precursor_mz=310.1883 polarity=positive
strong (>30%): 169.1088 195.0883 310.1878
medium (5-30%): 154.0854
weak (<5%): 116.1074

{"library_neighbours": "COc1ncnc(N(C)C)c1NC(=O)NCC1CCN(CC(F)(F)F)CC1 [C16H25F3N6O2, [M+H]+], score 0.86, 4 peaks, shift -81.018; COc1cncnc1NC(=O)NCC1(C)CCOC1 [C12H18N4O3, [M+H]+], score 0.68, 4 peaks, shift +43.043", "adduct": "[M+H]+", "neutral_mass": "309.1801", "formula": "C14H23N5O3", "fragments": "195.0883 C8H11N4O2+, 169.1088 C7H13N4O+, 116.1074 C6H14NO+", "smiles": "COc1ncnc(N(C)C)c1NC(=O)NC1CCCCC1O", "name": "3-[4-(dimethylamino)-6-methoxypyrimidin-5-yl]-1-[(1R,2R)-2-hydroxycyclohexyl]urea", "instrument": "Bruker timsTOF Pro 2", "collision_energy": "20 eV", "ccs": "173.2"}
